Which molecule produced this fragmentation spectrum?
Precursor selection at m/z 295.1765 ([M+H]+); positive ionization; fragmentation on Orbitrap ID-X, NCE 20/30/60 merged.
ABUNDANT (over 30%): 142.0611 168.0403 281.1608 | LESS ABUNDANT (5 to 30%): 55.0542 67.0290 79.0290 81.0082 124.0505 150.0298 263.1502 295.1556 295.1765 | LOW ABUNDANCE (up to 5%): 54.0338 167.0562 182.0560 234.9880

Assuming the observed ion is [M+H]+, M is 295.1765 - 1.0073 = 294.1692 Da.
7 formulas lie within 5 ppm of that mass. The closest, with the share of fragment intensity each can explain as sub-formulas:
C14H22N4O3 +0.1 ppm, 99%
C12H24F2N4S +0.8 ppm, 64%
C14H30O2S2 +1.7 ppm, 39%
C8H23N8O2P +3.6 ppm, 14%
With C14H22N4O3, the peak at m/z 142.0611 becomes C5H8N3O2+; with C12H24F2N4S it stays unassigned.
Of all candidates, C14H22N4O3 explains the product ions best (+0.1 ppm, RDBE 6).
Reading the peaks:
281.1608 C13H21N4O3+, loss of CH2
263.1502 C13H19N4O2+, loss of methanol (CH4O)
168.0403 C6H6N3O3+, loss of C8H17N
150.0298 C6H4N3O2+, loss of C8H19NO
142.0611 C5H8N3O2+, loss of C9H15NO
124.0505 C5H6N3O+, loss of C9H17NO2
55.0542 C4H7+, loss of C10H16N4O3
Give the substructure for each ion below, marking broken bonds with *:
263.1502 *C(=O)c1cc(NC(=O)NCC2(C(C)C)CC2)n(C)n1
150.0298 *C(=O)Nc1cc(C(*)=O)nn1C
55.0542 *CC1(*)CC1
Match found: C14H22N4O3 / COC(=O)c1cc(NC(=O)NCC2(C(C)C)CC2)n(C)n1
